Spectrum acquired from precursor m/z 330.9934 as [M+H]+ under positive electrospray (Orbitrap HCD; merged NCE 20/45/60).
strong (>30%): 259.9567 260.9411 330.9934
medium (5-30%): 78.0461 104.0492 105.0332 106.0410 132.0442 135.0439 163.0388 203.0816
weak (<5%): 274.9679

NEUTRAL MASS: 329.9865
PRECURSOR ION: C11H12IN2O2+
FRAGMENTS: 274.9679 C8H8IN2O+, 203.0816 C11H11N2O2+, 106.0410 C7H6O+, 105.0332 C7H5O+, 78.0461 C6H6+
NEUTRAL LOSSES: HI (hydrogen iodide) to 203.0816
FORMULA: C11H11IN2O2
RDBE: 7
GROUPS: methoxy, benzene ring
SMILES: CCc1nnc(-c2ccc(OC)c(I)c2)o1
